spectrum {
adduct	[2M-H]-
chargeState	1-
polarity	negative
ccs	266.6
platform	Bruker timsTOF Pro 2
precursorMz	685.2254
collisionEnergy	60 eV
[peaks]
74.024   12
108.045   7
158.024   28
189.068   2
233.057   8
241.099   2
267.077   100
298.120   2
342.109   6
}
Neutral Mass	343.1168
Formula	C17H17N3O5
Diagnostic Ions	74.024 = glycinate
Smiles	O=c1cccc(C(=O)Nc2ccc(CC(=O)NCC(=O)O)cc2)n1C
